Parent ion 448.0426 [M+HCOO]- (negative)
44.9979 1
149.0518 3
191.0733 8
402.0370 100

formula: C17H15BrFN5O
neutral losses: CH2O2 (formic acid from the adduct) to 402.0370
groups: amide, benzene ring, aryl fluoride, aryl bromide
smiles: Cc1ccc(NC(=O)c2nnn(Cc3ccc(F)cc3)c2N)c(Br)c1
instrument: Orbitrap ID-X
collision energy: NCE 15%
